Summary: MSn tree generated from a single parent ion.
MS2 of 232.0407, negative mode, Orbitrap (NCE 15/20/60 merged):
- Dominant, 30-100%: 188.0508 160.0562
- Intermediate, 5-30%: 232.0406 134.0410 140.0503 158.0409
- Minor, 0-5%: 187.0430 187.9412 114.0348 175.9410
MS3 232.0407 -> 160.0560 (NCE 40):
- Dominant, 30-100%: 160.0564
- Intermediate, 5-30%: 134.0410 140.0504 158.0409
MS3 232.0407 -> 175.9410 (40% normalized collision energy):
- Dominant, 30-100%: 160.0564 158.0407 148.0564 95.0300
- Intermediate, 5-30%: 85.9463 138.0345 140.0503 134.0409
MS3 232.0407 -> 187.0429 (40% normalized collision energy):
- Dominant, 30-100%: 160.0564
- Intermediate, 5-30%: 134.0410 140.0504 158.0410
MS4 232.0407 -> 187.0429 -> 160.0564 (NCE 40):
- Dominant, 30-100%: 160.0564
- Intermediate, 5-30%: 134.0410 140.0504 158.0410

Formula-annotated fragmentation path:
C12H7FNO3- -(C2O3)-> C10H7FN-
C12H7FNO3- -(CHO2)-> C11H6FNO-
{"adduct": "[M-H]-", "formula": "C12H8FNO3", "smiles": "O=C(O)c1ccc(=O)n(-c2ccc(F)cc2)c1"}
